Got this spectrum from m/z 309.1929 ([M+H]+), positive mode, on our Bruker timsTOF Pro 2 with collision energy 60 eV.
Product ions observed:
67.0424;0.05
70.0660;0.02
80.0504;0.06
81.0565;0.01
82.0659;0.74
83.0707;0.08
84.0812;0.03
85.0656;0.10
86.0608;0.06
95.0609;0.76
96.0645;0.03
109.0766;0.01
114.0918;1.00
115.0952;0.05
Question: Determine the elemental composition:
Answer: C15H24N4O3
Question: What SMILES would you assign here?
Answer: CNC(=O)C1(COC)CCCN1C(=O)CCc1cnn(C)c1
